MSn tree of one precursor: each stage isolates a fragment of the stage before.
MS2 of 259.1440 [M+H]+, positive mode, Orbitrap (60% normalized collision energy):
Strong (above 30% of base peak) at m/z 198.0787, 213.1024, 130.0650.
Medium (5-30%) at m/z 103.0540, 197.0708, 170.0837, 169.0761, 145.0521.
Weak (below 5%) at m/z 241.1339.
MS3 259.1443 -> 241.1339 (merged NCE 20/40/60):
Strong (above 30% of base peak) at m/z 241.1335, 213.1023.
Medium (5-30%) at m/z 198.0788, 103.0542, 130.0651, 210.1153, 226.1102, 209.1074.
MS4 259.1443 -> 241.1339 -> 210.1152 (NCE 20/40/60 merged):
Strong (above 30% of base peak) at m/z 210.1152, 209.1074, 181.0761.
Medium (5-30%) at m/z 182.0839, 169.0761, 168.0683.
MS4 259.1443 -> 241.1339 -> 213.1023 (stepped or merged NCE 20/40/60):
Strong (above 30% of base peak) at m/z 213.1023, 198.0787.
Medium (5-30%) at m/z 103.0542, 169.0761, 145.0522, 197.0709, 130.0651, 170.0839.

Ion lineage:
C15H19N2O2+ -(H2O)-> C15H17N2O+ -(CH3O)-> C14H14N2+
C15H19N2O2+ -(H2O)-> C15H17N2O+ -(C2H4)-> C13H13N2O+
- Formula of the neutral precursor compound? C15H18N2O2
- Structure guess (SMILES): COc1cccc2c(N3CCCC(O)C3)nccc12
